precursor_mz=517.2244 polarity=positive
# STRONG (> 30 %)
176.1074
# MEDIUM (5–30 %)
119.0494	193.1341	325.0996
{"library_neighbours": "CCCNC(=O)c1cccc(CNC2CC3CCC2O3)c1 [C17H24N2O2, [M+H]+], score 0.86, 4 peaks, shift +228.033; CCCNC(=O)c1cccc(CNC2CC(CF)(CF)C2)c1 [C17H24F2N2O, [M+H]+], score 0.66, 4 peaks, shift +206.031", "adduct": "[M+H]+", "neutral_mass": "516.2180", "candidate_formulas": "C31H33ClN2O3 (-1.6 ppm), C24H32N6O5S (+3.2 ppm), C28H34ClFN2O4 (-3.9 ppm), C13H32ClF3N10O6 (+4.7 ppm), C14H33F4N8O6P (-5.0 ppm); 172 CHNOPSFCl formulas within 5 ppm", "formula": "C31H33ClN2O3", "fragments": "325.0996 C20H18ClO2+; 193.1341 C11H17N2O+; 176.1074 C11H14NO+; 119.0494 C8H7O+", "smiles": "c1(C(C(C)C)N(CCCN)C(=O)c2ccc(C)cc2)oc2cc(Cl)ccc2c(=O)c1Cc1ccccc1", "instrument": "Orbitrap ID-X", "collision_energy": "NCE 30"}
